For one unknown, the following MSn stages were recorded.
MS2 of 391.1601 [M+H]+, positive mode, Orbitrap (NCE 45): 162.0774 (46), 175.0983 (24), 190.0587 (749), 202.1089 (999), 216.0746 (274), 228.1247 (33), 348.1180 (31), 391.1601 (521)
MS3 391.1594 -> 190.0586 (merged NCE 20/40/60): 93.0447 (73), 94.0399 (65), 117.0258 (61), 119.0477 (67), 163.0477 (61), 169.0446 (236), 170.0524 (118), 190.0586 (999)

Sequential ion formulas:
C17H18F3N8+ -(C10H11N5)-> C7H7F3N3+
{"formula": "C17H17F3N8", "smiles": "c1nc2c(N3CCN(c4nccc(C(F)(F)F)n4)CC3)ncnc2n1C1CC1"}
